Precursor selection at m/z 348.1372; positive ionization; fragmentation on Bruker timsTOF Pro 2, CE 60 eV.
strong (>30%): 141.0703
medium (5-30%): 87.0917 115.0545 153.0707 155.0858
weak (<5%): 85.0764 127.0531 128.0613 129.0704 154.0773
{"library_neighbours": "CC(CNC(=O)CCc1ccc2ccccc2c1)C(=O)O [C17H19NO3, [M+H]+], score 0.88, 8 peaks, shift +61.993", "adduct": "[M+H]+", "neutral_mass": "347.1304", "candidate_formulas": "C17H21N3O3S (-1.3 ppm), C12H24F2NO6P (-2.9 ppm), C11H19FN7O3P (+8.1 ppm), C11H27FN3O2PS2 (+9.5 ppm); 72 CHNOPSFCl formulas within 10 ppm", "formula": "C17H21N3O3S", "smiles": "NS(=O)(=O)N1CCN(C(=O)CCc2ccc3ccccc3c2)CC1"}
